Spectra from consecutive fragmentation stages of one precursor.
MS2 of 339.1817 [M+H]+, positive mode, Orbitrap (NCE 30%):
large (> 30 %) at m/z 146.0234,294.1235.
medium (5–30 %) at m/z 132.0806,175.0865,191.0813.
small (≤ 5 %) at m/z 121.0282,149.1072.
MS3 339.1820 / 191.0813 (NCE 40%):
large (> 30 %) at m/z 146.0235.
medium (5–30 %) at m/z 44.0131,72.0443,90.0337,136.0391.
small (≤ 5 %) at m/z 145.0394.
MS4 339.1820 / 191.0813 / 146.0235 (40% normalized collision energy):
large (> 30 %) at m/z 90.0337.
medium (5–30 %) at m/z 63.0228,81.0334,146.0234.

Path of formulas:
C19H23N4O2+, minus C9H12N2 gives C10H11N2O2+, minus C2H7N gives C8H4NO2+
Q: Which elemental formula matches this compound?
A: C19H22N4O2
Q: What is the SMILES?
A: CCNC(=O)c1ccc(NC(=O)N2CCCC2c2cccnc2)cc1
